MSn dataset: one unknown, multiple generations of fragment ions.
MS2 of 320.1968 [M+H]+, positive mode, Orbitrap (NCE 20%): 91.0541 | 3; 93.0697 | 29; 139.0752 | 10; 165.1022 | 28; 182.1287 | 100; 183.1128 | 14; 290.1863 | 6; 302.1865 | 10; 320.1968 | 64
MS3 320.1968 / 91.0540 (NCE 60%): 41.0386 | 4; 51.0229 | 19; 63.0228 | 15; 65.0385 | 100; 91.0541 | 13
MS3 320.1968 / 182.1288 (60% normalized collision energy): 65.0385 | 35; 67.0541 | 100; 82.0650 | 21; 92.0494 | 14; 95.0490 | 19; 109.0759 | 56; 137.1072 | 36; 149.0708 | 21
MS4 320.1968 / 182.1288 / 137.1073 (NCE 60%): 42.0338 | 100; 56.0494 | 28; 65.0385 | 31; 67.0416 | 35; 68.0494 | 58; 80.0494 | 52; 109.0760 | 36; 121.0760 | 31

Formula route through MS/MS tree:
C17H26N3O3+, minus C10H19N3O3 gives C7H7+
C17H26N3O3+, minus C8H10O2 gives C9H16N3O+, minus CH3NO gives C8H13N2+
{"formula": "C17H25N3O3", "smiles": "CCc1n[nH]c(=O)c(CNC(=O)C2CC23CCOCC3)c1CC"}
